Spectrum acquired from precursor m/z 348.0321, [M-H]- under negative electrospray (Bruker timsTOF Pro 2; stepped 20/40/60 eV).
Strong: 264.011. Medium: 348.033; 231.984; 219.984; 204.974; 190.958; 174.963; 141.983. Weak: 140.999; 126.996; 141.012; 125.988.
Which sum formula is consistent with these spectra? C13H16ClNO6S
Q: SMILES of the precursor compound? COc1cc(Cl)ccc1S(=O)(=O)N1CCOC(CC(=O)O)C1
